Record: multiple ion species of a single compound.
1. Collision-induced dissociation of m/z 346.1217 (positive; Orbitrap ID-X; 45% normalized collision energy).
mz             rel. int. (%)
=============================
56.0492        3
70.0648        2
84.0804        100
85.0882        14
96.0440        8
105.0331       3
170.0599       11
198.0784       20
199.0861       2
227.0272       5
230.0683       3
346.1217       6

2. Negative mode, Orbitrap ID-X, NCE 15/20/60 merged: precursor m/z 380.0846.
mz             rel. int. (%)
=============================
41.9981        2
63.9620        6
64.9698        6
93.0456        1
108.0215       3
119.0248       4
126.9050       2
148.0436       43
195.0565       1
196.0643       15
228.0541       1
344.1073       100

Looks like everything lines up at 345.1144 from 346.1217 as [M+H]+, 345.1152 from 380.0846 as [M+Cl]- neutral.
Question: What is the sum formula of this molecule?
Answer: C17H19N3O3S
Question: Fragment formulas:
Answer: from the [M+Cl]- precursor, 344.1073 C17H18N3O3S-, 148.0436 C5H10NO2S-, 119.0248 C6H3N2O-, 64.9698 HO2S-, 63.9620 O2S-
Question: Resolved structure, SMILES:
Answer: O=C(Nc1cccnc1)c1cccc(S(=O)(=O)N2CCCCC2)c1
